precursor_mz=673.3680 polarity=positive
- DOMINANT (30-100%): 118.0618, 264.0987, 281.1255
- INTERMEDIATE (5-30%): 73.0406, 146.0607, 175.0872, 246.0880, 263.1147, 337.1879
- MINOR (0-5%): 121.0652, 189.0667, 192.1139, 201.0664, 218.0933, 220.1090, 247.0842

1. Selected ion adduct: [2M+H]+
2. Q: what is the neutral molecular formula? C16H24N4O4
3. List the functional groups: amide, urea, benzene ring
4. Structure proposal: CC(C)(C)OCc1cccc(CNC(=O)NC(C(N)=O)C(N)=O)c1
5. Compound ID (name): 2-{[({3-[(tert-butoxy)methyl]phenyl}methyl)carbamoyl]amino}propanediamide
6. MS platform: Bruker timsTOF Pro 2
7. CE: 20/40/60 eV combined
8. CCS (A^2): 241.3
